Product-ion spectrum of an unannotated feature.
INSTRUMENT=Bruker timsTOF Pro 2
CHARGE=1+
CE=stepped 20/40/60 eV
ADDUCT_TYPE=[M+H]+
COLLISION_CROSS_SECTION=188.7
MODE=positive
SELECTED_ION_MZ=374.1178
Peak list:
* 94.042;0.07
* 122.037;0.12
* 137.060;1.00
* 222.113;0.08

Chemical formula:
C18H19N3O4S
Suggested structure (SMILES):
COc1ccc(CN2CCOCC2c2nc(-c3cccs3)no2)cc1O
